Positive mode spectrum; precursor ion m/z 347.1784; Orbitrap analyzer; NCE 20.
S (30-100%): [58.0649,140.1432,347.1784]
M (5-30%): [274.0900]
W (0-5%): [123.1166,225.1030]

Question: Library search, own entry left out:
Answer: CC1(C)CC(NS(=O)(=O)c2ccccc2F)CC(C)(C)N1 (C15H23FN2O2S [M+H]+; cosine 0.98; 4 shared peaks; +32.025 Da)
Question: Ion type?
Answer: [M+H]+
Question: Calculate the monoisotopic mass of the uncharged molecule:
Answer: 346.1715
Question: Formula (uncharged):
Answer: C19H26N2O2S
Question: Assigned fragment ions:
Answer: 274.0900 C15H16NO2S+, 140.1432 C9H18N+, 123.1166 C9H15+, 58.0649 C3H8N+
Question: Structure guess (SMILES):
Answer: C1(NS(=O)(=O)c2cccc3ccccc23)CC(C)(C)NC(C)(C)C1
